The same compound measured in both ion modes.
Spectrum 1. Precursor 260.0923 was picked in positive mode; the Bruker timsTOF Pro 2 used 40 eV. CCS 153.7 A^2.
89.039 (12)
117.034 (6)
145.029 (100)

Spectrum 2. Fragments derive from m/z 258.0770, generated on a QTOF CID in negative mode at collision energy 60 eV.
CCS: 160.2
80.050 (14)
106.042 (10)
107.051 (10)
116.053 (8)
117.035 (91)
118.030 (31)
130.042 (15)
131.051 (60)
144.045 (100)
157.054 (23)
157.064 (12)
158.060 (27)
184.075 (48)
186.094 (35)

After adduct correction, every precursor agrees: 259.0850 from 260.0923 as [M+H]+; 259.0843 from 258.0770 as [M-H]-.
FORMULA	C14H13NO4
FRAGMENTS	from the [M-H]- precursor, 186.094 C12H12NO-; 157.054 C10H7NO-; 144.045 C9H6NO-; 117.035 C8H5O-; 80.050 C5H6N-
SMILES	c1cccc2c(C(=O)N3CCCC3C(=O)O)coc12
